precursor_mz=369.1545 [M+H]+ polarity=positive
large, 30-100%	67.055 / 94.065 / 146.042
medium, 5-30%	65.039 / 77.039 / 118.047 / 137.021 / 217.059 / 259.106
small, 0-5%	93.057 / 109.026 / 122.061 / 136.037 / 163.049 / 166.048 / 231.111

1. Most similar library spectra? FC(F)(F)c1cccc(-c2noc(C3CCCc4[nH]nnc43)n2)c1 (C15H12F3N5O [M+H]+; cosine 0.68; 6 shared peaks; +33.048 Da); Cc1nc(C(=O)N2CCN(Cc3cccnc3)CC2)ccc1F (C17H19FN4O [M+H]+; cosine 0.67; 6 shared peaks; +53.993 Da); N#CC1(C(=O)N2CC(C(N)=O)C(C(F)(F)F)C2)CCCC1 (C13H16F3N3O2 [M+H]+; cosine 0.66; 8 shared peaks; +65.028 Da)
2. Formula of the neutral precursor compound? C17H19F3N4O2
3. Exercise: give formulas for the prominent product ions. 259.106 C12H14F3N2O+; 217.059 C9H8F3N2O+; 146.042 C6H6F2NO+; 118.047 C5H6F2N+; 94.065 C6H8N+; 77.039 C6H5+; 67.055 C5H7+; 65.039 C5H5+
4. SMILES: CC1CC(C#N)(C(=O)N2CCC(c3nc(C4CC4)no3)(C(F)(F)F)C2)C1
5. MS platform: Bruker timsTOF Pro 2
6. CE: 40 eV
7. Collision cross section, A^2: 175.9
